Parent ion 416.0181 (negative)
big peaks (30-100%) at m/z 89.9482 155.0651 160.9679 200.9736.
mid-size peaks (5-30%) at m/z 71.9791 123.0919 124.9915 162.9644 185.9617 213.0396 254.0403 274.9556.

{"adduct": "[M-H]-", "neutral_mass": "417.0252", "candidate_formulas": "C15H17Cl2N5OS2 (+0.5 ppm), C13H22Cl2N3O2PS2 (-3.4 ppm), C13H21ClNO6PS2 (+4.2 ppm), C13H11N3O13 (-9.1 ppm); 260 CHNOPSFCl formulas within 10 ppm", "formula": "C15H17Cl2N5OS2", "precursor_ion": "C15H16Cl2N5OS2-", "fragments": "160.9679 C5H3Cl2N2-, 124.9915 C5H2ClN2-", "groups": "amide, thioether, pyridine, aryl chloride", "name": "2-{[5-(cyclohexylamino)-1,3,4-thiadiazol-2-yl]sulfanyl}-N-(3,5-dichloropyridin-2-yl)acetamide", "smiles": "C1CCC(Nc2nnc(SCC(=O)Nc3ncc(Cl)cc3Cl)s2)CC1", "instrument": "Bruker timsTOF Pro 2", "collision_energy": "40 eV", "ccs": "196.5"}
